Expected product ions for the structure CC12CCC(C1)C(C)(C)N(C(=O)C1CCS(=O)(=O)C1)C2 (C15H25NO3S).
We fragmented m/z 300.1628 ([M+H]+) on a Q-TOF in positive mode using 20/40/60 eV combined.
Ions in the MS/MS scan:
#mass/charge;rel_int
79.0542;6
81.0699;19
85.0106;8
95.0856;9
101.0057;3
129.0009;28
137.1330;8
147.0116;65
149.0086;3
176.0384;56
178.0353;3
300.1634;100
CCS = 166.4
